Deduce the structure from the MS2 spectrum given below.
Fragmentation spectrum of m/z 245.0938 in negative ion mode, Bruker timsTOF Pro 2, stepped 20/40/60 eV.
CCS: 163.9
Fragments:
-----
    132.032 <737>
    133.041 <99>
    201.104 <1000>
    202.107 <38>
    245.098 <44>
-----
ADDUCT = [M-H]-
FORMULA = C13H14N2O3
SMILES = O=C(O)C1CCCN(c2nc3ccccc3o2)C1
